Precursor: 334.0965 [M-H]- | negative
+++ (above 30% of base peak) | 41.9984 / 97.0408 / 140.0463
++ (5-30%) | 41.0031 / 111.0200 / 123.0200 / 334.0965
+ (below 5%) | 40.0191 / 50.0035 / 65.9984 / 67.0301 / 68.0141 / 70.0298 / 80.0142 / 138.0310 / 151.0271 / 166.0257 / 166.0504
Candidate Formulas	C16H18ClN3O3 (+0.3 ppm), C14H22FNO3S2 (+3.8 ppm), C13H25Cl2F2NS (-4.5 ppm), C10H18F4N3O3P (+4.7 ppm); 34 CHNOPSFCl formulas within 5 ppm
Formula	C16H18ClN3O3
Fragments	166.0257 C6H4N3O3-; 140.0463 C5H6N3O2-; 123.0200 C5H3N2O2-; 111.0200 C4H3N2O2-; 97.0408 C4H5N2O-; 41.9984 CNO-; 41.0031 C2HO-; 40.0191 C2H2N-
Smiles	CCCC(C(=O)NCc1cc(=O)[nH]c(=O)[nH]1)c1ccc(Cl)cc1
Instrument	Orbitrap ID-X, MSn scans merged into one pseudo-MS2
Collision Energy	merged NCE 20/30/40/60
